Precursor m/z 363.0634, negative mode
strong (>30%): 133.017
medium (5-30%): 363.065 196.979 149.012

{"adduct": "[M-H]-", "formula": "C14H15F3N2O4S", "fragments": "196.979 C7H3NO4S-, 133.017 C7H3NO2-", "smiles": "CC1C(C(F)(F)F)CCCN1S(=O)(=O)c1ccc2[nH]c(=O)oc2c1", "name": "6-{[2-methyl-3-(trifluoromethyl)piperidin-1-yl]sulfonyl}-2,3-dihydro-1,3-benzoxazol-2-one", "instrument": "Bruker timsTOF Pro 2", "collision_energy": "40 eV", "ccs": "174.4"}
